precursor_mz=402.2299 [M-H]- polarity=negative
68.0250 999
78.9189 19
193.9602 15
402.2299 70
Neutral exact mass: 403.2372. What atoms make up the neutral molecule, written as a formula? C24H29N5O. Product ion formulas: 68.0250 C2H2N3-. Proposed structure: CC1CCN(C(CNC(=O)c2ccccc2Cn2cncn2)c2ccccc2)CC1. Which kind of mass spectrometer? Orbitrap ID-X. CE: stepped or merged NCE 20/30/60.
